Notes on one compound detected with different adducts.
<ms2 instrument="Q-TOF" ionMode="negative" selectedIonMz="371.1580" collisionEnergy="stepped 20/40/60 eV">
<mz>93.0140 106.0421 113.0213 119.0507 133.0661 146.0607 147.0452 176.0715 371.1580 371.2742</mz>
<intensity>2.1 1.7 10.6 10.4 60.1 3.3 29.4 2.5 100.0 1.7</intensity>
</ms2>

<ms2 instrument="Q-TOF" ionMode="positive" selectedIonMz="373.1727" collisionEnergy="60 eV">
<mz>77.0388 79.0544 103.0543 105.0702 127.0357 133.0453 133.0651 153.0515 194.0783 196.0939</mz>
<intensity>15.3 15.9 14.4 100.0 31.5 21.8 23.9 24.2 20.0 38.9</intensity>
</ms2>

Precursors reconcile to 372.1653 from 371.1580 as [M-H]-, 372.1654 from 373.1727 as [M+H]+.
Formula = C21H22F2N2O2
Fragments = from the [M-H]- precursor, 147.0452 C9H7O2-, 146.0607 C9H8NO-, 133.0661 C9H9O-, 119.0507 C8H7O-, 113.0213 C6H3F2-
Smiles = CN1CCC(NC(=O)C2COc3ccccc3C2)C1c1ccc(F)c(F)c1
